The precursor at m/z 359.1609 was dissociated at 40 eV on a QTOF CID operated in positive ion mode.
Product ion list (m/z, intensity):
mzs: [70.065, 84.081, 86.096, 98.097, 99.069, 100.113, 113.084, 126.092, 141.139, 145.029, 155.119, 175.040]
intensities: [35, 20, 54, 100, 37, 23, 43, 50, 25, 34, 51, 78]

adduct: [M+H]+
formula: C19H22N2O5
smiles: CCCN1CCCN(C(=O)COc2ccc3ccc(=O)oc3c2)CC1=O
